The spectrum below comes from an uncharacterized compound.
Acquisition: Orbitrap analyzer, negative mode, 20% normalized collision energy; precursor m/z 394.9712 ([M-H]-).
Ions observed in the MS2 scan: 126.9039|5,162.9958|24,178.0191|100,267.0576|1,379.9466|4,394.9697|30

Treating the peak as [M-H]- leaves a neutral of 394.9712 + 1.0073 = 395.9785 Da.
Allowing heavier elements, C15H13IN2OS fits at -2.2 ppm (RDBE 10).
Formulas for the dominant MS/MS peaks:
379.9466 C14H9IN2OS-, loss of a methyl radical (CH3)
178.0191 C8H6N2OS-, loss of C7H6I
162.9958 C7H3N2OS-, loss of C8H9I
126.9039 I-, loss of C15H12N2OS; iodide
Fragment-to-structure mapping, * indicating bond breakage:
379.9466 *Oc1ccc2nc(SCc3cccc(I)c3)[nH]c2c1
178.0191 *Sc1nc2ccc(OC)cc2[nH]1
162.9958 *Oc1ccc2nc(S*)[nH]c2c1
Confirmed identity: 2-{[(3-IODOPHENYL)METHYL]SULFANYL}-5-METHOXY-1H-1,3-BENZODIAZOLE, C15H13IN2OS, COc1ccc2nc(SCc3cccc(I)c3)[nH]c2c1
